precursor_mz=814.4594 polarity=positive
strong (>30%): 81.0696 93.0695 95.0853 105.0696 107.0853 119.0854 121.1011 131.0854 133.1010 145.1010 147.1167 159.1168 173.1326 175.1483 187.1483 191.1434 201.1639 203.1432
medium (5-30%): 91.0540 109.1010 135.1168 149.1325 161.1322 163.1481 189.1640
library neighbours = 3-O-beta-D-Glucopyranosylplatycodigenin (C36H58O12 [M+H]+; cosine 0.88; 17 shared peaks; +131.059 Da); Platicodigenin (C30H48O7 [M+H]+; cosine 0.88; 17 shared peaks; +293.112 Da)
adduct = [M+NH4]+
neutral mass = 796.4245
formula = C41H64O15
fragments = 187.1483 C14H19+; 175.1483 C13H19+; 145.1010 C11H13+; 119.0854 C9H11+; 95.0853 C7H11+
smiles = CC1(C)CCC2(C(=O)OC3OC(CO)C(O)C(O)C3O)C(O)CC3(C)C(=CCC4C5(C)CCC(OC6OCC(O)C(O)C6O)C(C)(C(=O)O)C5CCC43C)C2C1
name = Dianchinenoside B
main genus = Dianthus
instrument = Orbitrap ID-X
collision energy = 60% (normalized)
